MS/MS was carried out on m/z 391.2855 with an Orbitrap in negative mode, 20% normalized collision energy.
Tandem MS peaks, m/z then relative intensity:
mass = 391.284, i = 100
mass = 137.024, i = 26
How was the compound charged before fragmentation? [M-H]-. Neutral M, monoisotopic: 392.2927. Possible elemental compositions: C24H40O4 (+0.3 ppm), C15H34F2N10 (-2.1 ppm), C25H36N4 (-3.1 ppm), C25H41FS (+3.8 ppm); 11 CHNOPSFCl formulas within 5 ppm. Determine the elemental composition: C24H40O4. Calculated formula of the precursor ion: C24H39O4-. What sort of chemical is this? Lipids and lipid-like molecules > Steroids and steroid derivatives > Bile acids, alcohols and derivatives. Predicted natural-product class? Terpenoids / Steroids. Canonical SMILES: CC(CCC(=O)O)C1CCC2C3CCC4CC(O)CCC4(C)C3CC(O)C12C. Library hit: Deoxycholic acid. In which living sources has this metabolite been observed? Homo sapiens.
